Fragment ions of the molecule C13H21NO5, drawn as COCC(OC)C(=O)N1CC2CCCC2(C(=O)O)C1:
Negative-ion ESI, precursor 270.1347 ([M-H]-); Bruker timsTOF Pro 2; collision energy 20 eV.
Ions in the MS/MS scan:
**strong (>30%)** 226.145 [C12H20NO3-] 270.135 [C13H20NO5-]
**medium (5-30%)** 132.067 [C5H10NO3-] 154.087 [C8H12NO2-] 194.119 [C11H16NO2-] 238.108 [C12H16NO4-]
